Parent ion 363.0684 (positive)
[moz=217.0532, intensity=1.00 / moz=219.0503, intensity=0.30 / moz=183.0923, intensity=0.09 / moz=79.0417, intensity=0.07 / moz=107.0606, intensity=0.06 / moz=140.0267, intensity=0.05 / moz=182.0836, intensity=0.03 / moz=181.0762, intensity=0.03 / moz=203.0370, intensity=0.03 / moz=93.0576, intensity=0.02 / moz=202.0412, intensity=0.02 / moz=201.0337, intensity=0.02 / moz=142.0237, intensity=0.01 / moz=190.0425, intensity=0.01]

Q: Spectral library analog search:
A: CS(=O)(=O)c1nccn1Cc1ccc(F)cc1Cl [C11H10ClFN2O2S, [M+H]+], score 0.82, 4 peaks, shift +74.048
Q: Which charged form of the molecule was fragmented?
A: [M+H]+
Q: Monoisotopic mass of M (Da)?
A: 362.0604
Q: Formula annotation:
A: C16H15ClN4O2S
Q: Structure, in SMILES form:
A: Cn1cc(S(=O)(=O)N(Cc2cccnc2)c2ccc(Cl)cc2)cn1
Q: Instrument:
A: Bruker timsTOF Pro 2
Q: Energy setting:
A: 40 eV
Q: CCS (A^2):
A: 185.7
